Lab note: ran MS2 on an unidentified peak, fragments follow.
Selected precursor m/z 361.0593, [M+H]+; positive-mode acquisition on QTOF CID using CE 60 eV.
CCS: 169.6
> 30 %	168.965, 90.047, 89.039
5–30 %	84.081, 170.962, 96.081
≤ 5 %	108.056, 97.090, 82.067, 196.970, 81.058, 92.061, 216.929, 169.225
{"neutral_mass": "360.0507", "precursor_ion": "C14H22BrN2O2S+", "fragments": "168.965 C7H6Br+; 96.081 C6H10N+; 90.047 C7H6+; 89.039 C7H5+; 84.081 C5H10N+", "diagnostic_ions": "84.081 = tetrahydropyridinium (piperidine type)", "formula": "C14H21BrN2O2S", "rdbe": "5", "groups": "secondary amine; sulfonamide; benzene ring; piperidine; aryl bromide", "smiles": "CNCC1CCN(S(=O)(=O)c2cc(C)ccc2Br)CC1"}
